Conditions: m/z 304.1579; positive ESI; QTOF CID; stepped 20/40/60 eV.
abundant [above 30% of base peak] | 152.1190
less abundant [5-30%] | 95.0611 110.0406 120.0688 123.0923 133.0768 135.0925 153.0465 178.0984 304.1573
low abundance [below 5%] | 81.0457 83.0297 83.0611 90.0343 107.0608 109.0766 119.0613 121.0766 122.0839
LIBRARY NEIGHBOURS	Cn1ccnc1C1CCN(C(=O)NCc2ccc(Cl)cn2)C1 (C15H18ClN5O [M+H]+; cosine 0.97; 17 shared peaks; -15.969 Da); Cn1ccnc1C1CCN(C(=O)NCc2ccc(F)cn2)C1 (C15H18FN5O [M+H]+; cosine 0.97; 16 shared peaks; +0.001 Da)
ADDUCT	[M+H]+
FORMULA	C15H18FN5O
NAME	N-[(3-fluoropyridin-2-yl)methyl]-3-(1-methyl-1H-imidazol-2-yl)pyrrolidine-1-carboxamide
SMILES	Cn1ccnc1C1CCN(C(=O)NCc2ncccc2F)C1
